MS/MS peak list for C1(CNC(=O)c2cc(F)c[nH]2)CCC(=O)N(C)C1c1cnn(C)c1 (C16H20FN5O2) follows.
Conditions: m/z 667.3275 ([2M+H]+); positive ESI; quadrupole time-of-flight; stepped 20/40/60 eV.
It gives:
m/z 121.0766, intensità 3 = C7H9N2+
m/z 133.0767, intensità 19
m/z 149.1078, intensità 2 = C9H13N2+
m/z 163.0872, intensità 4
m/z 175.0872, intensità 8
m/z 194.1296, intensità 36
m/z 206.1295, intensità 100
m/z 334.1679, intensità 59 = C16H21FN5O2+
CCS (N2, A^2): 263.0
